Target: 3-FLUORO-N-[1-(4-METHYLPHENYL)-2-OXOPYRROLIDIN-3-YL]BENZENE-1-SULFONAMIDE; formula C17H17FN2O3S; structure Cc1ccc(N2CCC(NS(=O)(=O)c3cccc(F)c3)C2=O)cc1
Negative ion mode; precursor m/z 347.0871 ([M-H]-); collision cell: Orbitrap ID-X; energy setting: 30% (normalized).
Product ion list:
347.0847 175
228.0120 30
200.0172 339
158.9908 999
111.0241 29
109.0450 33
95.0294 91
